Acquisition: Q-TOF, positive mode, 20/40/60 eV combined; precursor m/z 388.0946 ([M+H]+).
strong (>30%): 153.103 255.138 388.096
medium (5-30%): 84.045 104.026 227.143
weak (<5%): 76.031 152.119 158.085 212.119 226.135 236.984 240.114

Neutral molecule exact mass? 387.0864. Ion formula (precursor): C16H17F3N3O3S+. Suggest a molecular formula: C16H16F3N3O3S. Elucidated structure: c1cc(S(=O)(=O)C(F)(F)F)ccc1C(=O)Nc1cc(C)nc(C(C)C)n1. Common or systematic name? N-[6-methyl-2-(propan-2-yl)pyrimidin-4-yl]-4-trifluoromethanesulfonylbenzamide.
